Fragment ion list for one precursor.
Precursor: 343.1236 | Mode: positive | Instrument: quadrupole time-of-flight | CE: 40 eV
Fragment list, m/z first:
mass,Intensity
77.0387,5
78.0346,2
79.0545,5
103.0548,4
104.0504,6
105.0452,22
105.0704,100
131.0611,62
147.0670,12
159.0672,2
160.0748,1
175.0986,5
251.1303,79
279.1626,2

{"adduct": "[M+H]+", "formula": "C17H18N4O2S", "smiles": "CCn1c(-c2ccccn2)nnc1S(=O)(=O)Cc1ccc(C)cc1"}
